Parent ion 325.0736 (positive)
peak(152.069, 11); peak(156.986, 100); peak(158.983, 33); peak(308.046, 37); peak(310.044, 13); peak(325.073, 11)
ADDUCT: [M+H]+
NEUTRAL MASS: 324.0653
FORMULA: C13H13ClF4N2O
PRECURSOR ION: C13H14ClF4N2O+
FRAGMENTS: 308.046 C13H11ClF4NO+; 156.986 C7H3ClFO+; 152.069 C6H9F3N+
NAME: 1-(4-chloro-2-fluorobenzoyl)-6-(trifluoromethyl)piperidin-3-amine
SMILES: NC1CCC(C(F)(F)F)N(C(=O)c2ccc(Cl)cc2F)C1
INSTRUMENT: Bruker timsTOF Pro 2
COLLISION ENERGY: 20 eV
CCS: 168.1
